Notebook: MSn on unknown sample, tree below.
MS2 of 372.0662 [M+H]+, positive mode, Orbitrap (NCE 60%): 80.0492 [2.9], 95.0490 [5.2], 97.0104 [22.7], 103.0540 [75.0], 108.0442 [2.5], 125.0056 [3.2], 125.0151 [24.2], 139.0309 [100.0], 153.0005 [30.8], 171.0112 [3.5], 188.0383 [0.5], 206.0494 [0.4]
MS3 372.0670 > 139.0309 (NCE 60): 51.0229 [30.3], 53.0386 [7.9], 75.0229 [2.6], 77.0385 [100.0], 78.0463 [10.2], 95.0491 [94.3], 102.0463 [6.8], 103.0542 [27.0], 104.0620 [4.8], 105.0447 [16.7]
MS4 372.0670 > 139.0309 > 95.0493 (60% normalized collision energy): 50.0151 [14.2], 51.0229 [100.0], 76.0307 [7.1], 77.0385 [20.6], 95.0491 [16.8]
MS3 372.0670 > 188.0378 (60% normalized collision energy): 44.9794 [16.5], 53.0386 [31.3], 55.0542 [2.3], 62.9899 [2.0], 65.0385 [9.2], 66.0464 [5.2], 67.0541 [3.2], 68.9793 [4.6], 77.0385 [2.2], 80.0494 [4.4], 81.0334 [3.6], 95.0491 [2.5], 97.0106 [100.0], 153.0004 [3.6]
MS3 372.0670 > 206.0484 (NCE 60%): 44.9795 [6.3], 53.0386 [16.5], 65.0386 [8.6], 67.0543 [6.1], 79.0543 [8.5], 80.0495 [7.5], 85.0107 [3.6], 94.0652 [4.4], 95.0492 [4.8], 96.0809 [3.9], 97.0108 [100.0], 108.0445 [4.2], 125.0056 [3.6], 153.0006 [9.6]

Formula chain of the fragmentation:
C16H19ClNO5S+ -(C8H11NO5S)-> C8H8Cl+
C16H19ClNO5S+ -(C9H9ClO2)-> C7H10NO3S+
C16H19ClNO5S+ -(C9H7ClO)-> C7H12NO4S+
FORMULA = C16H18ClNO5S
SMILES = O=C(O)C1CCS(=O)(=O)C12CN(C(=O)CCc1ccccc1Cl)C2
